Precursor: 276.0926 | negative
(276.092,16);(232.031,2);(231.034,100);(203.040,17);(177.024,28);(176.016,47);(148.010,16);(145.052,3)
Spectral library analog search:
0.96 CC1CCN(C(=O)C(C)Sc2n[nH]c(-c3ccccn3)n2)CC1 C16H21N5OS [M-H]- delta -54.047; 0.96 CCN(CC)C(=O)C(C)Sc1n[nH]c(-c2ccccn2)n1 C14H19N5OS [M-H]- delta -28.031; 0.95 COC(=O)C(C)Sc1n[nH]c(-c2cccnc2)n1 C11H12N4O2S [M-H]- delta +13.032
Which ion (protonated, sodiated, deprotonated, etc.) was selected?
[M-H]-
Anyone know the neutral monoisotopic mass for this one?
277.0997
Which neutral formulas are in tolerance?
C12H15N5OS (+0.5 ppm), C10H17FN3O3P (+2.6 ppm), C9H13F2N5O3 (+4.4 ppm); 24 CHNOPSFCl formulas within 10 ppm
Which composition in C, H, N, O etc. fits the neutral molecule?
C12H15N5OS
Annotated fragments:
231.034 C10H7N4OS-, 203.040 C9H7N4S-, 177.024 C7H5N4S-, 145.052 C7H5N4-
What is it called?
N,N-dimethyl-2-{[5-(pyridin-2-yl)-1H-1,2,4-triazol-3-yl]sulfanyl}propanamide
Translate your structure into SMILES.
C(=O)(C(C)Sc1n[nH]c(-c2ccccn2)n1)N(C)C
Which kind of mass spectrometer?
Bruker timsTOF Pro 2
Which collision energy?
20 eV
Collision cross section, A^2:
248.0
